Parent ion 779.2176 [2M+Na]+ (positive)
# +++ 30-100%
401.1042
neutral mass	378.1140
formula	C17H16F2N4O4
instrument	Bruker timsTOF Pro 2
collision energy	20 eV
ccs	250.5
